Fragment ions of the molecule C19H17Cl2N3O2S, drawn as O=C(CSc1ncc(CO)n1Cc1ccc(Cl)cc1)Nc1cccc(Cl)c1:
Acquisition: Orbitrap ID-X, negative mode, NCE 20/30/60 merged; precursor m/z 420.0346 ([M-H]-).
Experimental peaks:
{57.9751, 0.23} [CNS-]; {99.0016, 0.16} [C3H3N2S-]; {126.0109, 0.15}; {129.0121, 0.15}; {235.0091, 0.16}; {253.0198, 0.20}; {263.0040, 0.12}; {293.0148, 1.00}
